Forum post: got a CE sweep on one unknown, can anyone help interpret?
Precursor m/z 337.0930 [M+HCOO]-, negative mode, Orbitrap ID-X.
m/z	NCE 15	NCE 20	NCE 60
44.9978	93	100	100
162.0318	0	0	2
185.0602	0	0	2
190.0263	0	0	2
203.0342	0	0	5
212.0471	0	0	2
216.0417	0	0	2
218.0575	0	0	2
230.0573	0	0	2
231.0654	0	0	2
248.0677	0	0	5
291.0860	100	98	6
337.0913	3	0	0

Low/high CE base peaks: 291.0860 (C15H15O6-) / 44.9978 (CHO2-).
Q: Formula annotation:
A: C15H16O6
Q: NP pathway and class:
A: Shikimates and Phenylpropanoids / Coumarins / Isocoumarins
Q: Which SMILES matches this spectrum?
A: COc1cc(O)c2c(c1)C1=CC(O)C(O)CC1(C)OC2=O
Q: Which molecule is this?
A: Altenuene
Q: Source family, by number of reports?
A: Pleosporaceae
